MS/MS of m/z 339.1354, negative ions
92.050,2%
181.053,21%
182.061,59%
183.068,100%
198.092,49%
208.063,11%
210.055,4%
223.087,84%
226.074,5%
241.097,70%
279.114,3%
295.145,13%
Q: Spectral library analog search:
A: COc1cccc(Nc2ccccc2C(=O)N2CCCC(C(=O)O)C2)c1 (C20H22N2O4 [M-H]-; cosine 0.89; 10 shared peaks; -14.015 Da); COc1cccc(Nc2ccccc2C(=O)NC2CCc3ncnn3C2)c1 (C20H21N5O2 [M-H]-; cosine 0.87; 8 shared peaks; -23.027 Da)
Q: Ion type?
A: [M-H]-
Q: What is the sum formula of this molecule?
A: C19H20N2O4
Q: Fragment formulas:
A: 241.097 C14H13N2O2-, 223.087 C14H11N2O-, 182.061 C12H8NO-
Q: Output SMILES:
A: COc1cccc(Nc2ccccc2C(=O)N2CCC(C(=O)O)C2)c1
Q: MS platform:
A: Bruker timsTOF Pro 2
Q: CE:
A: 40 eV
Q: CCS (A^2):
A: 181.6
